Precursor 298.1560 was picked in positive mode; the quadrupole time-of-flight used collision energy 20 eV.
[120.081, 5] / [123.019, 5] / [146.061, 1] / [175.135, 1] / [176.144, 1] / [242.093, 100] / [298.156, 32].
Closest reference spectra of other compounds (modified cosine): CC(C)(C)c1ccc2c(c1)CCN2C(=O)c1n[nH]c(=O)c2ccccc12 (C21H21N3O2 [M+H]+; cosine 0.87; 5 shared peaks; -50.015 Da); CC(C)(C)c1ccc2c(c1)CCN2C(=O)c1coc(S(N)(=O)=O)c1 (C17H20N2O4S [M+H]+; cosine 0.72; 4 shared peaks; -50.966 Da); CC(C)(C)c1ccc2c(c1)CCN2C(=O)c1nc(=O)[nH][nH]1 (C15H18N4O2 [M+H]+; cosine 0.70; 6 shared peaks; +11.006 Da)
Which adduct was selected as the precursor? [M+H]+
Best-fit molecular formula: C17H19N3O2
Structure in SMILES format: CC(C)(C)c1ccc2c(c1)CCN2C(=O)c1ccc(=O)[nH]n1
